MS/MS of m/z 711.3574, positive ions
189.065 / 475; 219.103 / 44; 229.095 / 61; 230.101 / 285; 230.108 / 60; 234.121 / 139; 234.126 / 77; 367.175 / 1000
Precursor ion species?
[2M+Na]+
What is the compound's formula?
C18H24N4O3
Major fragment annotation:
367.175 C18H24N4NaO3+; 229.095 C11H14N2NaO2+; 189.065 C10H9N2O2+
RDBE:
9
Q: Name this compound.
N,N-dimethyl-3-{[(3S)-1-(5-propyl-1,2-oxazole-3-carbonyl)pyrrolidin-3-yl]oxy}pyridin-2-amine
Structural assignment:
CCCc1cc(C(=O)N2CCC(Oc3cccnc3N(C)C)C2)no1
Instrument:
Bruker timsTOF Pro 2
CE:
60 eV
Collision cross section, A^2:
269.3
